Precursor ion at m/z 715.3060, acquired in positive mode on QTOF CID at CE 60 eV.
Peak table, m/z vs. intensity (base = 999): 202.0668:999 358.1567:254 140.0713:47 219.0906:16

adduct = [2M+H]+
formula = C19H20FN3O3
fragments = 358.1567 C19H21FN3O3+, 202.0668 C12H9FNO+
name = N-{[6-(3-fluorophenoxy)pyridin-3-yl]methyl}-1-methyl-2-oxopiperidine-4-carboxamide
smiles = CN1CCC(C(=O)NCc2ccc(Oc3cccc(F)c3)nc2)CC1=O
